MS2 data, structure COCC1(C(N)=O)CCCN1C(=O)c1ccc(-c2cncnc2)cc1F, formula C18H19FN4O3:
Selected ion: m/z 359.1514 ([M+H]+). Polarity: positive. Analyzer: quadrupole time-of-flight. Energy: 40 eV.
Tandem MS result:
m/e	96.046	113.071	114.092	173.052	174.060	201.046	218.073	244.089	314.129	359.152
Int.	2	13	13	6	100	47	4	3	2	53
label	-	C5H9N2O+	C6H12NO+	C10H6FN2+	C10H7FN2+	C11H6FN2O+	C11H9FN3O+	C13H11FN3O+	C17H17FN3O2+	C18H20FN4O3+
CCS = 271.9
